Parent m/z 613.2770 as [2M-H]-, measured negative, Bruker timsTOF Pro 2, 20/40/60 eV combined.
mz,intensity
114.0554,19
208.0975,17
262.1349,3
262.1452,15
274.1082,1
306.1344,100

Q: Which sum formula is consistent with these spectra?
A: C16H21NO5
Q: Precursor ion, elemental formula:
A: C32H41N2O10-
Q: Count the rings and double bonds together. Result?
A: 7
Q: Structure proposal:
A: COc1cc(CCC(=O)N2CCC(C(=O)O)C2)cc(OC)c1
